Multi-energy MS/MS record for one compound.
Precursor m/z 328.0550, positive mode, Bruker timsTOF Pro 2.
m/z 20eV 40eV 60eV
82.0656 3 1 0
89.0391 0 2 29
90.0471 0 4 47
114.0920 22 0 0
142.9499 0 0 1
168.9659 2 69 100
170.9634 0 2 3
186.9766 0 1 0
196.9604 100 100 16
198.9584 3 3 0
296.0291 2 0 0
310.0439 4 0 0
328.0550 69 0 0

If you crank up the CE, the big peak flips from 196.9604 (C8H6BrO+) to 168.9659 (C7H6Br+).
Name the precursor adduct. [M+H]+
Formula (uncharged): C14H18BrNO3
Putative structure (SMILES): c1c(Br)ccc(C)c1C(=O)N1CC(OC)CC1CO
